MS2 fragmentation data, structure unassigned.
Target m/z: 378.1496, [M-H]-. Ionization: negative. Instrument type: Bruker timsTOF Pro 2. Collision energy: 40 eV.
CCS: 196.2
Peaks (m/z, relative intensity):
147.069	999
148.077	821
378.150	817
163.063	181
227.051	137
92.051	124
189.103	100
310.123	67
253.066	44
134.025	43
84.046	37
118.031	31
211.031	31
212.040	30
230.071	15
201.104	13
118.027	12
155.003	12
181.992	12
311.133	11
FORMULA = C18H25N3O4S
SMILES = CCC(=O)Nc1ccc(S(=O)(=O)NC2CCN(C(=O)C3CC3)CC2)cc1
